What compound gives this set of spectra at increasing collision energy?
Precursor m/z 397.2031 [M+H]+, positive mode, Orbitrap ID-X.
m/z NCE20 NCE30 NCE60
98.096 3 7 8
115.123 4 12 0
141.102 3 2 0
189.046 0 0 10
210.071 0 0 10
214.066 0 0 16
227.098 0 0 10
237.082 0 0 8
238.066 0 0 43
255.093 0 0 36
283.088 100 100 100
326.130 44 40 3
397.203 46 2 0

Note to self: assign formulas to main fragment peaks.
326.130 C18H17FN3O2+, 283.088 C16H12FN2O2+, 255.093 C15H12FN2O+, 238.066 C15H9FNO+, 115.123 C6H15N2+
Candidate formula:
C22H25FN4O2
Assigned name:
Toceranib
Tentative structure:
C1CCCN1CCNC(=O)c1c(C)[nH]c(C=C2C(=O)Nc3ccc(F)cc32)c1C
